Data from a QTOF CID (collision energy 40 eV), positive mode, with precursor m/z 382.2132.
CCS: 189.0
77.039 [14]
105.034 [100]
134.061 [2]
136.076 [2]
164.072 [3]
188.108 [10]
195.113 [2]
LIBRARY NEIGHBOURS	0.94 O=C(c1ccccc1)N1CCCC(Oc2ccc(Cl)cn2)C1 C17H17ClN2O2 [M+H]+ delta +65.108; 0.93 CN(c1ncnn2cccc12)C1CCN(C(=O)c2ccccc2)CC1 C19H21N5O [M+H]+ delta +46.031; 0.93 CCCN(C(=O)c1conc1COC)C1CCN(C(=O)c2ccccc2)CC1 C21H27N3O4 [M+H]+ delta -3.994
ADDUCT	[M+H]+
NEUTRAL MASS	381.2052
FORMULA	C22H27N3O3
SMILES	C1CN(C(=O)c2ccccc2)CCC1N(C)C(=O)c1cc(O)nc(C(C)C)c1
